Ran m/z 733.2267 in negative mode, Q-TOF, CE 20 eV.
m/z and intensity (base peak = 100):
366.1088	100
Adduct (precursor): [2M-H]-. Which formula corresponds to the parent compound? C19H17N3O5. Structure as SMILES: O=C(O)C1Cc2ccccc2CN1C(=O)CCc1nc(-c2ccco2)no1. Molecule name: 2-{3-[3-(furan-2-yl)-1,2,4-oxadiazol-5-yl]propanoyl}-1,2,3,4-tetrahydroisoquinoline-3-carboxylic acid.
